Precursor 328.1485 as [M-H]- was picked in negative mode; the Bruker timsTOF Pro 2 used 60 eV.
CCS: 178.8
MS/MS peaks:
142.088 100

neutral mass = 329.1551
precursor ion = C15H20F2N3O3-
fragments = 142.088 C7H12NO2-
formula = C15H21F2N3O3
rdbe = 6
groups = carboxylic acid; amide; pyrazole
smiles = Cc1nn(C(F)F)c(C)c1CC(=O)NC1(C(=O)O)CCCCC1
name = 1-{2-[1-(difluoromethyl)-3,5-dimethyl-1H-pyrazol-4-yl]acetamido}cyclohexane-1-carboxylic acid
